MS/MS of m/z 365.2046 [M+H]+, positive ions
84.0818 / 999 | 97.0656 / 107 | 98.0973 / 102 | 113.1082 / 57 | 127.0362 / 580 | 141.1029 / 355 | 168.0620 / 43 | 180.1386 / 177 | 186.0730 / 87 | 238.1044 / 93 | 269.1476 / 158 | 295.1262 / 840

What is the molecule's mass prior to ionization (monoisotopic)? 364.1962
Chemical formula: C20H26F2N2O2
Are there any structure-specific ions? 84.0818 = tetrahydropyridinium (piperidine type)
Functional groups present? amide; benzene ring; piperidine; aryl fluoride
Give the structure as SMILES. CC(C(=O)N1CCCC(N(C)C(=O)Cc2ccc(F)c(F)c2)C1)C1CC1
Instrument: Bruker timsTOF Pro 2
CE: 40 eV
Collision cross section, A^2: 186.5
